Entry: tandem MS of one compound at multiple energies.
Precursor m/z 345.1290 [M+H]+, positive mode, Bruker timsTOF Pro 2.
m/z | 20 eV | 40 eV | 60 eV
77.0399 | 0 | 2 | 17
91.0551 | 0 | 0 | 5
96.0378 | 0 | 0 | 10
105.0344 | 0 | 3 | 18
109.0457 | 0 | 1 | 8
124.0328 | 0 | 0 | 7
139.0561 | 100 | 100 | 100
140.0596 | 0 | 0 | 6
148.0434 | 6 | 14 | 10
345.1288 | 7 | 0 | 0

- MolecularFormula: C15H21FN2O4S
- SMILES: COc1ccc(CN(C)C(=O)CN2CCS(=O)(=O)CC2)cc1F
